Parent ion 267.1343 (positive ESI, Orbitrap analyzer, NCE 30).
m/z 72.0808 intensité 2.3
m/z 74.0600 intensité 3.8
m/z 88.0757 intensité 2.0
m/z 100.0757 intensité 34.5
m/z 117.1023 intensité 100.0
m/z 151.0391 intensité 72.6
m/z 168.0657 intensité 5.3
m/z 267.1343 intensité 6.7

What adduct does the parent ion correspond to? [M+H]+. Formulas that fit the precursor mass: C13H24ClFS (-0.4 ppm), C13H18N2O4 (+1.4 ppm), C16H17F3 (-4.6 ppm); 8 CHNOPSFCl formulas within 5 ppm. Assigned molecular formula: C13H18N2O4. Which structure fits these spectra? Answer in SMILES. O=C(NCC1CNCCO1)c1cc(OC)ccc1O. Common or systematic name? 2-hydroxy-5-methoxy-N-[(morpholin-2-yl)methyl]benzamide.
